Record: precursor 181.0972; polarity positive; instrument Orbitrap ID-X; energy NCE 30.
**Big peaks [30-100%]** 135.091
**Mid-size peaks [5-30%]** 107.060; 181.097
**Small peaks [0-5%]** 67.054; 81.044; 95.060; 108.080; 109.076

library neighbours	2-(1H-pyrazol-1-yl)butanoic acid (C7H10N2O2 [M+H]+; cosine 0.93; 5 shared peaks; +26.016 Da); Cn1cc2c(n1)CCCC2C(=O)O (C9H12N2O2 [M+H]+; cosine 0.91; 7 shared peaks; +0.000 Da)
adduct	[M+H]+
formula	C9H12N2O2
fragments	135.091 C8H11N2+, 107.060 C6H7N2+, 81.044 C4H5N2+
smiles	CC(C(=O)O)n1ccc(C2CC2)n1
